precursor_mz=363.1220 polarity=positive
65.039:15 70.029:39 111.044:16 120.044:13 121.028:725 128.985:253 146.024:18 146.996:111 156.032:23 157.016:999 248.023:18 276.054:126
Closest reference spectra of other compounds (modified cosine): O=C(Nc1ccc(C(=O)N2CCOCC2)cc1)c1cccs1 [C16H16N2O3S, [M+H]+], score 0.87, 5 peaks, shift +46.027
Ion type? [M+H]+
Based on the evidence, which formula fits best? C17H19ClN4O3
Top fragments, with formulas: 276.054 C13H11ClN3O2+; 157.016 C6H6ClN2O+; 128.985 C4H2ClN2O+; 70.029 C3H4NO+
What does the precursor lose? C4H9NO (morpholine) to 276.054
Substructures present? amide, benzene ring, morpholine, pyrazole, aryl chloride
Can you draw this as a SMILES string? CCn1ncc(Cl)c1C(=O)Nc1ccc(C(=O)N2CCOCC2)cc1
Which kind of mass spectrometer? Orbitrap ID-X
Energy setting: NCE 60
